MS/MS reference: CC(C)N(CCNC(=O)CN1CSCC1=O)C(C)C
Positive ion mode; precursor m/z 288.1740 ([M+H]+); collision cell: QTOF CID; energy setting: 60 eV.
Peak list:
#1 72.045, 2.1
#2 88.022, 100.0
#3 113.072, 27.2
#4 116.017, 10.5
Collision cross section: 165.9
